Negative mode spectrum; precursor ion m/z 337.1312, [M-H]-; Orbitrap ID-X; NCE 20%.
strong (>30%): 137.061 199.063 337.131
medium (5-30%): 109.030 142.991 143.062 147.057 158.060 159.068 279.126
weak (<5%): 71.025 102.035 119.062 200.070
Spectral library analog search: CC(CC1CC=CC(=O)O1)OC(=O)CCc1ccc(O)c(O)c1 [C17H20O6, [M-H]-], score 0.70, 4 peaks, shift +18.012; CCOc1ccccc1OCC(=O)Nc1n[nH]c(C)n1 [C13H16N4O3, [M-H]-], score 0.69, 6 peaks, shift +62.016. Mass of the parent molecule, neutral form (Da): 338.1379. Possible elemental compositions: C15H27FO3S2 (-0.3 ppm), C11H24ClN6O2P (-0.6 ppm), C18H18N4O3 (+1.7 ppm), C10H22N6O5S (+3.7 ppm), C14H26O7S (-4.3 ppm); 26 CHNOPSFCl formulas within 5 ppm. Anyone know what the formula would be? C18H18N4O3. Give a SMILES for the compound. CCOc1ccccc1OCC(=O)NN=C1N=C(N)c2ccccc21.
